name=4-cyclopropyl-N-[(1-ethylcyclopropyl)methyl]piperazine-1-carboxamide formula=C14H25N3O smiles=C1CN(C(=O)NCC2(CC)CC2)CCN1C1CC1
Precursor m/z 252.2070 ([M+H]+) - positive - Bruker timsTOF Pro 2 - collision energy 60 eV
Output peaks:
peak_mz = [127.1250, 110.0839, 98.0973, 98.0850, 97.0757, 96.0824, 94.0651, 85.0766, 84.0807, 84.0689, 83.0594, 82.0652, 81.0705, 79.0563, 72.0811, 70.0660, 70.0300, 69.0347, 67.0550];
I = [16, 9, 77, 11, 18, 18, 9, 62, 100, 51, 46, 37, 8, 13, 15, 25, 9, 6, 8];
CCS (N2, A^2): 161.9
